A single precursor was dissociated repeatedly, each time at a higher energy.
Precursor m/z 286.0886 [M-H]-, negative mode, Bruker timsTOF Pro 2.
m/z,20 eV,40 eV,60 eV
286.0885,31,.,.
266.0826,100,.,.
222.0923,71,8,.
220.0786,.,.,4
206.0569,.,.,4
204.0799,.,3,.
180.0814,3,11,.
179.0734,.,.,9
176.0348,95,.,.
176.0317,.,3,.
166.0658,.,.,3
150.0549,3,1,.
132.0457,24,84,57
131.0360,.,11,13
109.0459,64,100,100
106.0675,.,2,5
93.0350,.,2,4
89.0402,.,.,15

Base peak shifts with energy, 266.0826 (C16H12NO3-) first, then 109.0459 (C7H6F-) at the top of the ramp.
fragments	266.0826 C16H12NO3-; 222.0923 C15H12NO-; 176.0348 C9H6NO3-; 132.0457 C8H6NO-; 131.0360 C8H5NO-; 109.0459 C7H6F-; 89.0402 C7H5-
formula	C16H14FNO3
smiles	Fc1ccccc1CC(=O)Nc1ccc(C(=O)O)cc1C
